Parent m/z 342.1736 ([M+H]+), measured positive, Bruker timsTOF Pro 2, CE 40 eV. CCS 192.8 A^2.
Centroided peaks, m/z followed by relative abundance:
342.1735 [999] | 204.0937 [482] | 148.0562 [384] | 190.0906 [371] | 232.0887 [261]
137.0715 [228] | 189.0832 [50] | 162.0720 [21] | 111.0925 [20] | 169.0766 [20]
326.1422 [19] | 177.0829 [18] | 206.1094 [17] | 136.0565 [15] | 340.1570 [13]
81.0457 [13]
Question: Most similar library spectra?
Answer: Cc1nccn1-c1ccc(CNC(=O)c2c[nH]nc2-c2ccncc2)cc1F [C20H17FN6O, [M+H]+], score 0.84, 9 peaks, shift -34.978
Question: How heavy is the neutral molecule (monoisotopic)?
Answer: 341.1652
Question: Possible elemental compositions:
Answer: C18H20FN5O (+3.3 ppm), C10H24FN7O3S (+5.2 ppm), C14H26ClF2N3O2 (-5.4 ppm), C15H26F3NO2S (+7.9 ppm); 37 CHNOPSFCl formulas within 10 ppm
Question: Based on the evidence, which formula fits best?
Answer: C18H20FN5O
Question: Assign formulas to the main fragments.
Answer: 232.0887 C12H11FN3O+, 204.0937 C11H11FN3+, 190.0906 C11H11FN2+, 189.0832 C11H10FN2+, 137.0715 C7H9N2O+
Question: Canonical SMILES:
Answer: CCc1c(C(=O)NCc2ccc(-n3ccnc3C)c(F)c2)cnn1C
